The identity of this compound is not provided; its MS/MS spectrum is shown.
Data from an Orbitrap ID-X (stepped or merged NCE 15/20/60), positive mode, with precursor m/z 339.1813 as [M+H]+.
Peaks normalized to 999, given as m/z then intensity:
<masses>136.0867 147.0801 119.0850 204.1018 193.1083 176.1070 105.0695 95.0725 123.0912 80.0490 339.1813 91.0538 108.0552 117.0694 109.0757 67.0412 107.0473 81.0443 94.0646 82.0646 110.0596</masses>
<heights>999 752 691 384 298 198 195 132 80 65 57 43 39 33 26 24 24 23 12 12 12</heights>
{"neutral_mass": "338.1743", "precursor_ion": "C19H23N4O2+", "fragments": "147.0801 C10H11O+, 136.0867 C7H10N3+, 119.0850 C9H11+", "diagnostic_ions": "91.0538 = benzyl/tropylium", "formula": "C19H22N4O2", "smiles": "CCn1cccc1-c1noc(CNC(=O)CCc2cccc(C)c2)n1"}
